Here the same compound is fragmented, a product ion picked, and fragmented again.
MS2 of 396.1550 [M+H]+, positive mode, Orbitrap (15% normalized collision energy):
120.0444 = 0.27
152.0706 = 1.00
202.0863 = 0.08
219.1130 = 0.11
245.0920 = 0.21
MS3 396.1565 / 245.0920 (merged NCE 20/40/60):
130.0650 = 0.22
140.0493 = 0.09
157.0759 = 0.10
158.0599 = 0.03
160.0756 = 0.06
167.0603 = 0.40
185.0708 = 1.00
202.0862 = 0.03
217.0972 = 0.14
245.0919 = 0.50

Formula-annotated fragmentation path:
C21H22N3O5+, minus C8H9NO2 gives C13H13N2O3+
Question: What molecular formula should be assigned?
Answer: C21H21N3O5
Question: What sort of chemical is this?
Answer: Organic acids and derivatives > Carboxylic acids and derivatives
Question: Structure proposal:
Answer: COC(=O)c1ccccc1NC(=O)NC(Cc1c[nH]c2ccccc12)C(=O)OC
